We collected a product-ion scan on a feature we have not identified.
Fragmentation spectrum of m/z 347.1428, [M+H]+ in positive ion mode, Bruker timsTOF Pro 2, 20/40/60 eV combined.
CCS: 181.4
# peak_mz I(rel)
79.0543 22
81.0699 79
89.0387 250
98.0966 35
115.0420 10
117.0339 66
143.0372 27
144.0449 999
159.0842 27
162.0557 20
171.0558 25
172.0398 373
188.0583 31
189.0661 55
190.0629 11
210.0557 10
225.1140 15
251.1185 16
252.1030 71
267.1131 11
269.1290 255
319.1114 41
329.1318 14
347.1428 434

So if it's [M+H]+, the molecule itself is 347.1428 - 1.0073 = 346.1355 Da.
formula_candidates=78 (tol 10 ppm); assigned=C18H22N2O3S; error=+1.2 ppm; rdbe=9
With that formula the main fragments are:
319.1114 C16H19N2O3S+, loss of ethylene (C2H4)
269.1290 C16H17N2O2+, loss of C2H6OS
252.1030 C16H14NO2+, loss of C2H9NOS
189.0661 C10H9N2O2+, loss of C8H14OS
172.0398 C10H6NO2+, loss of C8H17NOS
144.0449 C9H6NO+, loss of C9H17NO2S
81.0699 C6H9+, loss of C12H14N2O3S
Annotation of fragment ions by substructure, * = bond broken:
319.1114 *S(=O)C1CCCCC1NC(=O)c1cc2ccccc2c(=O)[nH]1
269.1290 *C1CCCCC1NC(=O)c1cc2ccccc2c(=O)[nH]1
189.0661 *NC(=O)c1cc2ccccc2c(=O)[nH]1
172.0398 *C(=O)c1cc2ccccc2c(=O)[nH]1
Taken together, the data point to N-[2-(ethanesulfinyl)cyclohexyl]-1-oxo-1,2-dihydroisoquinoline-3-carboxamide (C18H22N2O3S; CCS(=O)C1CCCCC1NC(=O)c1cc2ccccc2c(=O)[nH]1).
